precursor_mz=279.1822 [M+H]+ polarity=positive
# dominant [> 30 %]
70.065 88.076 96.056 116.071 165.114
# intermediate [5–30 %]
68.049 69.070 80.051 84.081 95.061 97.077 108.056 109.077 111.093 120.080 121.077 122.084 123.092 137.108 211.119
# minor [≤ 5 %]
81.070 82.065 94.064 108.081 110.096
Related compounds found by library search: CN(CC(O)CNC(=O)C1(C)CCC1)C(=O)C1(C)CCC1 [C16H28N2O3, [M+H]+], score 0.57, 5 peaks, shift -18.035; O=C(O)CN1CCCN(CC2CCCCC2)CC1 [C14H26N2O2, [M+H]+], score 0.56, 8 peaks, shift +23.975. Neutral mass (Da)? 278.1743. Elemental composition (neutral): C14H22N4O2. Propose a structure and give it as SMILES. CCC(C(=O)O)N1CCc2nnn(C3CC(C)C3)c2C1. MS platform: Bruker timsTOF Pro 2. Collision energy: 40 eV. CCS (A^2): 167.1.
